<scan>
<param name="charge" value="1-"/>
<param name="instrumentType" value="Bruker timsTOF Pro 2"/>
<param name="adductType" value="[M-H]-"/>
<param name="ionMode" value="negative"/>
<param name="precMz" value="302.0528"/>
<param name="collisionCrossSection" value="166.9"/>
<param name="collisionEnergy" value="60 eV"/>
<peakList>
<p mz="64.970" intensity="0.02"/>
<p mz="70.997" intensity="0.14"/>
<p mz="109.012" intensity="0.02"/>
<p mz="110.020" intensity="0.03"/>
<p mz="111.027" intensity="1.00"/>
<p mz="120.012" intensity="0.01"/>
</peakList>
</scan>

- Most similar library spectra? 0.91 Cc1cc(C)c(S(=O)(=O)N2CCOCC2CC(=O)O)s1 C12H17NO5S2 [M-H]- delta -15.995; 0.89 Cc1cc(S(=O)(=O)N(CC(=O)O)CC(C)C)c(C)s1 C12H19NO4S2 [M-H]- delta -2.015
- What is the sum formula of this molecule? C12H17NO4S2
- Putative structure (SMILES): Cc1cc(C)c(S(=O)(=O)N(CCC(=O)O)C2CC2)s1
- Compound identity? 3-(N-cyclopropyl-3,5-dimethylthiophene-2-sulfonamido)propanoic acid
